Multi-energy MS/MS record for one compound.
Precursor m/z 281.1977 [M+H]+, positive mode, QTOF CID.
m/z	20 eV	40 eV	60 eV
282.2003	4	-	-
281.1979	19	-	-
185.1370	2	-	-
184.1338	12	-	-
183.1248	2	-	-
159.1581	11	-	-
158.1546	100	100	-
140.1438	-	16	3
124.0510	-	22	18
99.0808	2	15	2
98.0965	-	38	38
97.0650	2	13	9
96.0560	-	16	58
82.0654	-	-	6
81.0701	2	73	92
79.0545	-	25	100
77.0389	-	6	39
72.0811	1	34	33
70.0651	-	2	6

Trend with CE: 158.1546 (C9H20NO+) dominant early, 79.0545 (C6H7+) dominant late.
FRAGMENTS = 184.1338 C10H18NO2+; 158.1546 C9H20NO+; 140.1438 C9H18N+; 124.0510 C5H6N3O+; 99.0808 C6H11O+; 98.0965 C6H12N+; 97.0650 C6H9O+; 96.0560 C4H6N3+
FORMULA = C14H24N4O2
SMILES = CCCN(CC1CCCCO1)C(=O)Nc1cnn(C)c1
